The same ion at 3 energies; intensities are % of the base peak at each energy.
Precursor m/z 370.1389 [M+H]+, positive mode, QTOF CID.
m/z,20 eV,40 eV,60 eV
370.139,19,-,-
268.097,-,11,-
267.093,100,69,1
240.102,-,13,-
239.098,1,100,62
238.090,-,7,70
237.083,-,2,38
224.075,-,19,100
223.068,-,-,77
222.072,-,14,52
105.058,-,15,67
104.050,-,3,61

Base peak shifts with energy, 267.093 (C16H12FN2O+) first, then 224.075 (C14H9FN2+) at the top of the ramp.
{"fragments": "267.093 C16H12FN2O+, 239.098 C15H12FN2+, 238.090 C15H11FN2+, 237.083 C15H10FN2+, 224.075 C14H9FN2+, 223.068 C14H8FN2+, 222.072 C15H9FN+", "formula": "C20H20FN3OS", "smiles": "Cc1c(NCc2cc(F)ccc2C#N)cccc1C(=O)N1CCSCC1"}
